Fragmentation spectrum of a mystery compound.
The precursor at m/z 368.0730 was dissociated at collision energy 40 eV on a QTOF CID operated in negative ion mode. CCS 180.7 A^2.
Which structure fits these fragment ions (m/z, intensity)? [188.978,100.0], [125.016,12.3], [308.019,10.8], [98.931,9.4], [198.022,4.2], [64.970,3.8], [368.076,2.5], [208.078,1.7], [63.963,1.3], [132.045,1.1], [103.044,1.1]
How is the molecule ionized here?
[M-H]-
What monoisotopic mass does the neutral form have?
369.0802
Give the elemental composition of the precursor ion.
C17H19ClNO4S-
Label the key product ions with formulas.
198.022 C8H8NO3S-; 188.978 C7H6ClO2S-; 125.016 C7H6Cl-; 64.970 HO2S-
Label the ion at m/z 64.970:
HO2S-
Single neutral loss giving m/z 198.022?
C9H11ClO
Empirical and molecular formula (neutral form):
C17H20ClNO4S
Unsaturation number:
8
What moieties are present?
methoxy, sulfonamide, benzene ring, aryl chloride
Structure, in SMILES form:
COCC(NS(=O)(=O)c1cc(C)ccc1Cl)c1cccc(OC)c1
